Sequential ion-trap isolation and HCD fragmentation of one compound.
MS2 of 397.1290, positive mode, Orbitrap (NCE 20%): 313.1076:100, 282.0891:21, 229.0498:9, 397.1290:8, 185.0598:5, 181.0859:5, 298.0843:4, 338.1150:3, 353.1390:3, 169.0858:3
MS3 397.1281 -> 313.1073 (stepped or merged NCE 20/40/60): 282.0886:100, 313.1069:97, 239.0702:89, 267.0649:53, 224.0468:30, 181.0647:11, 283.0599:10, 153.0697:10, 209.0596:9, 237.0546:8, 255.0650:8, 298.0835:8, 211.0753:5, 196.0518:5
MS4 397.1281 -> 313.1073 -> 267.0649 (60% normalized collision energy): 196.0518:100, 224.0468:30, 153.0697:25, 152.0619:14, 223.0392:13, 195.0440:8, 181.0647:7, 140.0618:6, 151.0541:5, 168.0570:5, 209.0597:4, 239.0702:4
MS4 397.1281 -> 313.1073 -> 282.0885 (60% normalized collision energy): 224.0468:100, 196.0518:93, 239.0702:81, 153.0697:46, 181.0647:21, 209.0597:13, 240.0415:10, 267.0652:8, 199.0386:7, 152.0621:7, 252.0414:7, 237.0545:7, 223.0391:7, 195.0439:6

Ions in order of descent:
C22H21O7+ -(C4H4O2)-> C18H17O5+ -(C2H6O)-> C16H11O4+
C22H21O7+ -(C4H4O2)-> C18H17O5+ -(CH3O)-> C17H14O4+
- Determine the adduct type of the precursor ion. [M+H-H2O]+
- What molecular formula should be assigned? C22H22O8
- Biosynthetic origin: Shikimates and Phenylpropanoids; Lignans; Arylnaphthalene and aryltetralin lignans
- In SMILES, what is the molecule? COc1cc(C2c3cc4c(cc3C(O)C3COC(=O)C23)OCO4)cc(OC)c1OC
